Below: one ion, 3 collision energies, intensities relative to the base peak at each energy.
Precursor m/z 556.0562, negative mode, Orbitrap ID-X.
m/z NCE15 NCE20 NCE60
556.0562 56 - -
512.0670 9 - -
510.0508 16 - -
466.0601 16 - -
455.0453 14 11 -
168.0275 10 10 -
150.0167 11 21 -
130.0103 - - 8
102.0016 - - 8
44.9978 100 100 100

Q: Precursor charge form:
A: [M+HCOO]-
Q: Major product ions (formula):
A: 510.0508 C19H17ClF4N3O5S-; 44.9978 CHO2-
Q: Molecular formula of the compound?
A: C19H18ClF4N3O5S
Q: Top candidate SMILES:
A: COC(=O)CCNC(=O)C(C)Sc1cc(-n2c(=O)cc(C(F)(F)F)n(C)c2=O)c(F)cc1Cl
Q: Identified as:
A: Tiafenacil
